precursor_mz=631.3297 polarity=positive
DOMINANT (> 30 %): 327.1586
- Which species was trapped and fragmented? [2M+Na]+
- Mass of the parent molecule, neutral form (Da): 304.1699
- MolecularFormula: C16H21FN4O
- MS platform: Bruker timsTOF Pro 2
- CE: 20/40/60 eV combined
- CCS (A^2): 245.2
